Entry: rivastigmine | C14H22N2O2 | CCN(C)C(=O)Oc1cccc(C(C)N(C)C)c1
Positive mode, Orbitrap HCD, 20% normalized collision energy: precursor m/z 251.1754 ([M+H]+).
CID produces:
[46.065,37%]; [86.060,10%]; [206.117,100%]; [251.175,3%]
